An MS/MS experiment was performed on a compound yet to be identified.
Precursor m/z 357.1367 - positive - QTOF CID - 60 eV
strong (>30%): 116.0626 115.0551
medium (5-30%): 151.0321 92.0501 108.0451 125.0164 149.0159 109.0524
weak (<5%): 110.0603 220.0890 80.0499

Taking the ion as [M+H]+, the neutral mass is 357.1367 - 1.0073 = 356.1294 Da.
Mass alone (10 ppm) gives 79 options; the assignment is C20H21ClN2O2, error +0.8 ppm, RDBE 11.
Fragment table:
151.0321 C9H8Cl+, loss of C11H14N2O2
149.0159 C9H6Cl+, loss of C11H16N2O2
125.0164 C7H6Cl+, loss of C13H16N2O2; chlorobenzyl
116.0626 C9H8+, loss of C11H14ClN2O2
115.0551 C9H7+, loss of C11H15ClN2O2
108.0451 C6H6NO+, loss of C14H16ClNO
92.0501 C6H6N+, loss of C14H16ClNO2
For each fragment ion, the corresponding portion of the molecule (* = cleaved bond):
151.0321 *C1(c2ccc(Cl)cc2)CC1
149.0159 *C1(c2ccc(Cl)cc2)CC1
116.0626 *c1ccc(C2(*)CC2)cc1
115.0551 *c1ccc(C2(*)CC2)cc1
The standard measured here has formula C20H21ClN2O2 and structure O(Cc1ccncc1)C1CCN(C(=O)C2(c3ccc(Cl)cc3)CC2)C1.
Isomeric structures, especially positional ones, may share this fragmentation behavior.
